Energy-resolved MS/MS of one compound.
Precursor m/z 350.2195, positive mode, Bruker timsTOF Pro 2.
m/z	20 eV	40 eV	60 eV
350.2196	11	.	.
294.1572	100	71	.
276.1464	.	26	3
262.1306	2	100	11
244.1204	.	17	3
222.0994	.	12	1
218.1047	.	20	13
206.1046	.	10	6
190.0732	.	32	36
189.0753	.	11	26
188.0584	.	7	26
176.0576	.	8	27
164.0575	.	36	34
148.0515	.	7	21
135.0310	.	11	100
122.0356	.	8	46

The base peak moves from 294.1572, C13H20N5O3+, at the lowest energy to 135.0310, C5H3N4O+, at the highest.
ADDUCT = [M+H]+
FORMULA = C17H27N5O3
SMILES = COCC1CN(c2nc3c(cnn3C(C)(C)C)c(=O)[nH]2)CC(C)(C)O1
